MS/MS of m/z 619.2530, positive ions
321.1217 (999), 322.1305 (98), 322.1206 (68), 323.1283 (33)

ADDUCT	[2M+Na]+
NEUTRAL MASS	298.1317
FORMULA	C17H18N2O3
FRAGMENTS	321.1217 C17H18N2NaO3+
RDBE	10
INSTRUMENT	Bruker timsTOF Pro 2
COLLISION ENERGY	20 eV
CCS	239.0
